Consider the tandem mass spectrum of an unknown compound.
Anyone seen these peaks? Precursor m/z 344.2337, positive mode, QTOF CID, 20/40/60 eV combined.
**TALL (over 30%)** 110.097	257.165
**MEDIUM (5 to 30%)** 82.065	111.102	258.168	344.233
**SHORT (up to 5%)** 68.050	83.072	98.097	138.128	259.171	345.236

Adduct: [M+H]+
Formula: C20H29N3O2
Smiles: N#Cc1ccc(OCCCN2CCC(CN3CCOCC3)CC2)cc1
Name: 4-(3-{4-[(morpholin-4-yl)methyl]piperidin-1-yl}propoxy)benzonitrile
